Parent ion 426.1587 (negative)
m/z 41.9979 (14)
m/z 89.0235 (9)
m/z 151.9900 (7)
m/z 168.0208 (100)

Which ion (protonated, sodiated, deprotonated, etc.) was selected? [M-H]-. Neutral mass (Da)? 427.1663. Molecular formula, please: C23H26ClN3O3. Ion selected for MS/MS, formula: C23H25ClN3O3-. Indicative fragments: 41.9979 = cyanate. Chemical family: Organoheterocyclic compounds / Benzoxazines. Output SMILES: CC(NC(=O)C1CCN(C(=O)N2CCOc3ccc(Cl)cc32)CC1)c1ccccc1. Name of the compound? 1-(6-CHLORO-3,4-DIHYDRO-2H-1,4-BENZOXAZINE-4-CARBONYL)-N-(1-PHENYLETHYL)PIPERIDINE-4-CARBOXAMIDE. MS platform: Orbitrap ID-X. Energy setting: NCE 60.
